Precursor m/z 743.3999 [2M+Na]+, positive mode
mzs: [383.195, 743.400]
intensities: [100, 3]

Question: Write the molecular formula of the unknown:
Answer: C20H28N2O4
Question: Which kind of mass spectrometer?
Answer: Bruker timsTOF Pro 2
Question: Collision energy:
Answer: 20 eV
Question: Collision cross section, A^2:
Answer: 278.0
